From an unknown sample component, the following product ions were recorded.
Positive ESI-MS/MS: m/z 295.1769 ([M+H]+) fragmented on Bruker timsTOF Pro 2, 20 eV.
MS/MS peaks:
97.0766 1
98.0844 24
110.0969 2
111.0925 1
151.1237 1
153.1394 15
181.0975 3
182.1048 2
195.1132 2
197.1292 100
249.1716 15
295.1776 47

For [M+H]+ the neutral molecule weighs 295.1769 - 1.0073 = 294.1696.
Within 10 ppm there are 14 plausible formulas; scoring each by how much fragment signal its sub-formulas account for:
C14H22N4O3 +1.5 ppm, 100%
C9H23ClN8O +4.4 ppm, 89%
C8H23N8O2P +5.0 ppm, 90%
C12H19FN8 -7.0 ppm, 36%
Annotation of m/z 153.1394 as C9H17N2+ requires C14H22N4O3; C8H23N8O2P cannot supply it.
Taking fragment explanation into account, C14H22N4O3 ranks highest (+1.5 ppm; RDBE 6).
Fragment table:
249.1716 C13H21N4O+, loss of formic acid (or H2O + CO) (CH2O2)
197.1292 C10H17N2O2+, loss of C4H6N2O
181.0975 C9H13N2O2+, loss of C5H10N2O
153.1394 C9H17N2+, loss of C5H6N2O3
98.0844 C5H10N2+, loss of C9H13N2O3
Possible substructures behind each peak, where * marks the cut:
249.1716 *C(C1CC1)N1CCN(Cc2noc(CC)n2)CC1
197.1292 *CN1CCN(C(C(=O)O)C2CC2)CC1
181.0975 *N1CCN(C(C(=O)O)C2CC2)CC1
153.1394 *CN1CCN(C(*)C2CC2)CC1
These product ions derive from CCc1nc(CN2CCN(C(C(=O)O)C3CC3)CC2)no1, molecular formula C14H22N4O3.
